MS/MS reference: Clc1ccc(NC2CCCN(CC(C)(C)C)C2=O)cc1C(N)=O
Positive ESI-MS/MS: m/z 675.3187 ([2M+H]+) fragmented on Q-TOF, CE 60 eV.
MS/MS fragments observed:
m/e: 140.1441 223.0636 293.1414 321.1372
Relative: 57 124 28 1000
